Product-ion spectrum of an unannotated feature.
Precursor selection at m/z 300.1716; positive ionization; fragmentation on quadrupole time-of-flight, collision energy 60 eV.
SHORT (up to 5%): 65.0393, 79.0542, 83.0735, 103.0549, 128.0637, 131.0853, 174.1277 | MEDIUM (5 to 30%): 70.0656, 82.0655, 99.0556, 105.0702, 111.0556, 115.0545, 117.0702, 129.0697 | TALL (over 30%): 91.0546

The [M+H]+ assignment implies a neutral mass of 300.1716 - 1.0073 = 299.1643 Da.
22 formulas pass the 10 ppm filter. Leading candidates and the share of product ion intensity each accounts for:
C17H21N3O2 +3.2 ppm, 100%
C10H18FN9O +8.3 ppm, 100%
C12H19F2N7 -8.9 ppm, 97%
Equal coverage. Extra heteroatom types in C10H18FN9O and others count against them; C17H21N3O2 stands (+3.2 ppm, RDBE 9).
Peak-by-peak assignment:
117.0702 C9H9+, loss of C8H13N3O2
115.0545 C9H7+, loss of C8H15N3O2
111.0556 C5H7N2O+, loss of C12H15NO
105.0702 C8H9+, loss of C9H13N3O2
91.0546 C7H7+, loss of C10H15N3O2; benzyl/tropylium
82.0655 C5H8N+, loss of C12H14N2O2
70.0656 C4H8N+, loss of C13H14N2O2; pyrrolinium (proline/pyrrolidine immonium)
Observed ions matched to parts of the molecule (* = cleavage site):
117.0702 *CC(*)Cc1ccccc1
115.0545 *CC(*)Cc1ccccc1
105.0702 *C(*)Cc1ccccc1
91.0546 *Cc1ccccc1
The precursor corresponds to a C17H21N3O2 species with structure Cc1cc(NC(=O)CN2CCCC2Cc2ccccc2)no1.
